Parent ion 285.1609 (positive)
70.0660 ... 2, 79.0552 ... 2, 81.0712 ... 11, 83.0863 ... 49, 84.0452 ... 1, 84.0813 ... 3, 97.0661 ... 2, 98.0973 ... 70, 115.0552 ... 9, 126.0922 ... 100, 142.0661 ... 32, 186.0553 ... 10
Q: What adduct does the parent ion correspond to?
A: [M+H]+
Q: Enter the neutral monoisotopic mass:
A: 284.1525
Q: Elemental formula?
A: C17H20N2O2
Q: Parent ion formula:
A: C17H21N2O2+
Q: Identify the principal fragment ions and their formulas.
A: 142.0661 C10H8N+, 126.0922 C7H12NO+, 98.0973 C6H12N+, 83.0863 C6H11+, 81.0712 C6H9+
Q: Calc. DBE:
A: 9
Q: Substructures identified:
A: carbamate, benzene ring, pyridine
Q: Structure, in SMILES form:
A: Cc1ccc2cccc(OC(=O)N3CCCCCC3)c2n1
Q: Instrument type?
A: Bruker timsTOF Pro 2
Q: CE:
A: 40 eV
